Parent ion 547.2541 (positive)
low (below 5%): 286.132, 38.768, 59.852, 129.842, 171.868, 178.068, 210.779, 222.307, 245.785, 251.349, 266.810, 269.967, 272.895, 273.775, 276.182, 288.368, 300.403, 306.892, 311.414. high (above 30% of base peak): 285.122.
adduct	[2M+Na]+
formula	C14H18N2O3
fragments	285.122 C14H18N2NaO3+
instrument	Bruker timsTOF Pro 2
collision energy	stepped 20/40/60 eV
ccs	218.9
